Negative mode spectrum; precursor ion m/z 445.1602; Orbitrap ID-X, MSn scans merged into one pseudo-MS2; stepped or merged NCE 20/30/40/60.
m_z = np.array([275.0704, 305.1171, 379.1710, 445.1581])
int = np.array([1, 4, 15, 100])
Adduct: [M+Cl]-
Candidate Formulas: C26H23FN4 (+0.3 ppm), C22H28F2O5 (+0.8 ppm), C15H28F2N6O3S (-0.9 ppm), C17H32ClFN4O2S (-2.6 ppm); 56 CHNOPSFCl formulas within 5 ppm
Formula: C22H28F2O5
Class: Steroids and steroid derivatives / Hydroxysteroids
Smiles: CC1CC2C3CC(F)C4=CC(=O)C=CC4(C)C3(F)C(O)CC2(C)C1(O)C(=O)CO
